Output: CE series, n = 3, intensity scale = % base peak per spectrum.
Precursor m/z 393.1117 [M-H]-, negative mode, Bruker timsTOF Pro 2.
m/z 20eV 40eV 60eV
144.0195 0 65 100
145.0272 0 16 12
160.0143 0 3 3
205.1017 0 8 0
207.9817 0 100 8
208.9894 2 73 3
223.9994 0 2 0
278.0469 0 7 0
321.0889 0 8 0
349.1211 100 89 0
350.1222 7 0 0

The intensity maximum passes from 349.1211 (C15H20F3N2O2S-) at low energy to 144.0195 (C7H3F3-) at high energy.
Exercise: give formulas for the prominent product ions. 349.1211 C15H20F3N2O2S-; 208.9894 C7H4F3O2S-; 207.9817 C7H3F3O2S-; 145.0272 C7H4F3-; 144.0195 C7H3F3-. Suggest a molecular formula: C16H21F3N2O4S. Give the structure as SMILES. CCN(C)CC1CCN(S(=O)(=O)c2ccc(C(=O)O)c(C(F)(F)F)c2)C1.
